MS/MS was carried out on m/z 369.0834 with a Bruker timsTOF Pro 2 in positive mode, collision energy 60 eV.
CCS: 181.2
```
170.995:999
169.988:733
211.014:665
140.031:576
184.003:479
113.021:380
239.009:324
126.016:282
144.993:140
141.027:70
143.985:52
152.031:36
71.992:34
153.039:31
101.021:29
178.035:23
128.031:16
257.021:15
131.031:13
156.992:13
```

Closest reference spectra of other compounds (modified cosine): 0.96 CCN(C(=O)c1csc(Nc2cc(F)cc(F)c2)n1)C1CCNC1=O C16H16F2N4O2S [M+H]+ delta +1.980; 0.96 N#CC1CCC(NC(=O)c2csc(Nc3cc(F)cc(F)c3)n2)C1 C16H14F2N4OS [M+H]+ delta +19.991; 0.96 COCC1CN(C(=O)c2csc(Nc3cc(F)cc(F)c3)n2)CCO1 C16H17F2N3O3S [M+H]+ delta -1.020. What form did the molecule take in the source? [M+H]+. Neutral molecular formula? C15H14F2N4O3S. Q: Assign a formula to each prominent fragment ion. 239.009 C10H5F2N2OS+, 126.016 C6H2F2N+, 113.021 C6H3F2+. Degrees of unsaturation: 10. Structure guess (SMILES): NC(=O)C1CN(C(=O)c2csc(Nc3cc(F)cc(F)c3)n2)CCO1.
